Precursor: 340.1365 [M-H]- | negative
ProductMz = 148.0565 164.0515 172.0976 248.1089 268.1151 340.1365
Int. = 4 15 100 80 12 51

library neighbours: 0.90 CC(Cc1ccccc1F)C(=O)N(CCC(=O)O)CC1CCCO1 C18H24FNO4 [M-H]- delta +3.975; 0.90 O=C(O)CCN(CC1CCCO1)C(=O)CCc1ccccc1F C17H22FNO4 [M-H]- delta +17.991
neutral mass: 341.1439
formula: C17H21F2NO4
fragments: 268.1151 C14H16F2NO2-; 248.1089 C14H15FNO2-; 172.0976 C8H14NO3-; 164.0515 C9H7FNO-
name: 3-[3-(2,5-difluorophenyl)-N-[(oxolan-2-yl)methyl]propanamido]propanoic acid
smiles: O=C(O)CCN(CC1CCCO1)C(=O)CCc1cc(F)ccc1F
instrument: Bruker timsTOF Pro 2
collision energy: 20 eV
ccs: 190.0
